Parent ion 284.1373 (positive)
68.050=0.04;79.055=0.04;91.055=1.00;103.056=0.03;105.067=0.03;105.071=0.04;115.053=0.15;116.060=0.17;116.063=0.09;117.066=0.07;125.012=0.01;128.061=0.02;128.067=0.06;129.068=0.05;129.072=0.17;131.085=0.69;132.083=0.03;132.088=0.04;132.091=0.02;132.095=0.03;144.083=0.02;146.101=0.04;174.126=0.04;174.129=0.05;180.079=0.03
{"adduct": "[M+Na]+", "neutral_mass": "261.1477", "formula": "C14H19N3O2", "rdbe": "7", "smiles": "CC(C(=O)NC(N)=O)N1CCC(c2ccccc2)C1", "instrument": "Bruker timsTOF Pro 2", "collision_energy": "60 eV", "ccs": "168.3"}
